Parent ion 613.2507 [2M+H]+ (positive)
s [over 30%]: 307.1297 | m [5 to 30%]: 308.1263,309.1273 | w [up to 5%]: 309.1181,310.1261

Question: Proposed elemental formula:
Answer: C16H19FN2OS
Question: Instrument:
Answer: Bruker timsTOF Pro 2
Question: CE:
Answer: 20 eV
Question: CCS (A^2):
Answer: 246.8
